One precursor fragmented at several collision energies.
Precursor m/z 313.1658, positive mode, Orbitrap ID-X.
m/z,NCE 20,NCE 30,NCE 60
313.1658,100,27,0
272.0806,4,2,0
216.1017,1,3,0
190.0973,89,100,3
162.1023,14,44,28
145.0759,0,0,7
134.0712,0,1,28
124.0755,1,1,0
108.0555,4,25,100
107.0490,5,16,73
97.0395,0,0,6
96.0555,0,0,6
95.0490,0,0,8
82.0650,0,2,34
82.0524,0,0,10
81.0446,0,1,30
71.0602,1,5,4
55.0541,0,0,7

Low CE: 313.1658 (C17H21N4O2+) most intense. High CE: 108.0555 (C5H6N3+) most intense.
ADDUCT	[M+H]+
FRAGMENTS	190.0973 C10H12N3O+, 162.1023 C9H12N3+, 134.0712 C7H8N3+, 108.0555 C5H6N3+, 107.0490 C7H7O+, 82.0650 C5H8N+, 81.0446 C4H5N2+
FORMULA	C17H20N4O2
SMILES	O=C(NCc1cccc(O)c1)C1CCN(c2cnccn2)CC1
